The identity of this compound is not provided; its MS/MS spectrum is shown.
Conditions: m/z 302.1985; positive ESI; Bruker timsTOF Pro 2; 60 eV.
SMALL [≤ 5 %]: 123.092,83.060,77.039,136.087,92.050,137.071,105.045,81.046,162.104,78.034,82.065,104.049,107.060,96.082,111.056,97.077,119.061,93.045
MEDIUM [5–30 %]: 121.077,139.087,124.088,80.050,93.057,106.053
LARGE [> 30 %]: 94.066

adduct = [M+H]+
neutral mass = 301.1903
precursor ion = C16H24N5O+
fragments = 139.087 C7H11N2O+; 124.088 C6H10N3+; 123.092 C7H11N2+; 121.077 C7H9N2+; 106.053 C6H6N2+; 94.066 C6H8N+; 83.060 C4H7N2+; 77.039 C6H5+
formula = C16H23N5O
rdbe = 8
groups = tertiary amine, piperidine, pyrimidine
smiles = CCc1ncc(CN2CCCC(c3nnc(C)o3)C2C)cn1
